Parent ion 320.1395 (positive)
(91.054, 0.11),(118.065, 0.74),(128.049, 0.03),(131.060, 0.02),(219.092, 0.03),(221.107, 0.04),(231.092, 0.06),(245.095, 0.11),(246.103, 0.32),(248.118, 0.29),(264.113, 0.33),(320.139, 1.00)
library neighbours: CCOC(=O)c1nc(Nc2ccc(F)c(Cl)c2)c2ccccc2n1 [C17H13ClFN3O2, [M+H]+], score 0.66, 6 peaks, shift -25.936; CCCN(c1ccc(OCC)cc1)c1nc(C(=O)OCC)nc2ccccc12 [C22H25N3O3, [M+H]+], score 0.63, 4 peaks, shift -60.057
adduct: [M+H]+
formula: C19H17N3O2
fragments: 264.113 C16H14N3O+, 248.118 C16H14N3+, 246.103 C16H12N3+, 118.065 C8H8N+, 91.054 C7H7+
groups: ester, aniline nitrogen, benzene ring, pyrimidine
smiles: CCOC(=O)c1nc(N2CCc3ccccc32)c2ccccc2n1
instrument: Orbitrap ID-X
collision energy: NCE 20/45/60 merged
